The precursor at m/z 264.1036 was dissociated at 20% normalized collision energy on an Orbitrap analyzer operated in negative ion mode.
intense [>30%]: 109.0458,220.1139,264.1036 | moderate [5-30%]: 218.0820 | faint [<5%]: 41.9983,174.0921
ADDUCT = [M-H]-
FORMULA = C14H16FNO3
FRAGMENTS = 220.1139 C13H15FNO-; 218.0820 C12H12NO3-; 174.0921 C11H12NO-; 109.0458 C7H6F-
SMILES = Cc1ccc(C(=O)N2CCC(C)(C(=O)O)C2)c(F)c1
